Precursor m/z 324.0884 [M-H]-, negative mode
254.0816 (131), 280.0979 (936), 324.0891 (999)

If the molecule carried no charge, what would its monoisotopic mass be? 325.0950
Elemental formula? C18H15NO5
Elemental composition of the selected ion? C18H14NO5-
Assigned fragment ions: 280.0979 C17H14NO3-; 254.0816 C15H12NO3-
How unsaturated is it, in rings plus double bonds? 12
Which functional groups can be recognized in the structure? carboxylic acid; amide; benzene ring
In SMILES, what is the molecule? O=C(O)c1ccc2c(c1)CCN2C(=O)c1ccc2c(c1)OCCO2
MS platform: Bruker timsTOF Pro 2
Energy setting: 20 eV
Collision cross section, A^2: 188.5
